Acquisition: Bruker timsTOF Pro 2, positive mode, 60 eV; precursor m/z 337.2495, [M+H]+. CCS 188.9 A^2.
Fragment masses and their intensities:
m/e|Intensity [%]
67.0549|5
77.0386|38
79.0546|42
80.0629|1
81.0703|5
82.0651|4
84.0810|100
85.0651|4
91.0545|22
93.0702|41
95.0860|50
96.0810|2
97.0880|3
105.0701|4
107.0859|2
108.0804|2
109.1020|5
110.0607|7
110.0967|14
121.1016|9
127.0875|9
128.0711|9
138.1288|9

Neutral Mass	336.2413
Precursor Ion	C19H33N2O3+
Diagnostic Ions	84.0810 = tetrahydropyridinium (piperidine type)
Formula	C19H32N2O3
Rdbe	5
Smiles	C1CCC2(C1)CC(NC(=O)N1CCC(OC3CCC3)CC1)CCO2
